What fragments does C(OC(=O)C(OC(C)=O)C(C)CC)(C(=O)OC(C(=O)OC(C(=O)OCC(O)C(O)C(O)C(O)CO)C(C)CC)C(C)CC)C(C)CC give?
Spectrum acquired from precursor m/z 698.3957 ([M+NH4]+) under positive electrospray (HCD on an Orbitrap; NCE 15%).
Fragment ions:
DOMINANT (> 30 %): 157.086; 271.154; 385.223; 645.349. INTERMEDIATE (5–30 %): 69.070; 129.055; 129.091; 343.211; 499.290.
